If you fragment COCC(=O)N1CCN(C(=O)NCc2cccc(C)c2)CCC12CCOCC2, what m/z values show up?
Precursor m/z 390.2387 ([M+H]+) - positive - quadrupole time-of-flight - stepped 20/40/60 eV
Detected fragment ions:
[116.072,100%]
[243.171,71%]
[145.098,34%]
[133.098,23%]
[390.240,17%]
[105.071,14%]
[280.166,10%]
[122.098,5%]
[127.051,3%]
[159.077,3%]
[101.072,2%]
[81.071,2%]
[180.103,2%]
CCS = 187.5
